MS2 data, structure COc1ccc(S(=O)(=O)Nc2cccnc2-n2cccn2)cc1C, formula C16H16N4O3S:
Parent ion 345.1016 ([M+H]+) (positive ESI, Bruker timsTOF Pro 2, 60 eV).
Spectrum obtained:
77.039(0.26) (C6H5+)
78.047(0.13) (C6H6+)
91.055(1.00) (C7H7+)
93.046(0.15) (C5H5N2+)
105.034(0.17) (C7H5O+)
105.046(0.05)
106.045(0.27)
109.065(0.05) (C7H9O+)
120.057(0.43)
132.057(0.39)
133.064(0.65)
137.061(0.09)
143.049(0.02)
144.056(0.04) (C8H6N3+)
159.067(0.63) (C8H7N4+)
160.075(0.28)
